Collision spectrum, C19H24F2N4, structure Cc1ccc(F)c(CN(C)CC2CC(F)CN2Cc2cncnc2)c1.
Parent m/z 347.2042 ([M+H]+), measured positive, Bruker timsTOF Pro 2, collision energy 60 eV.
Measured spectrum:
Abundant (over 30%) at m/z 93.0451 [C5H5N2+].
Less abundant (5 to 30%) at m/z 66.0344 [C4H4N+] 103.0548 [C8H7+] 123.0608 [C8H8F+] 194.1095 [C10H13FN3+].
Low abundance (up to 5%) at m/z 77.0391 [C6H5+].
CCS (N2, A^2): 175.9
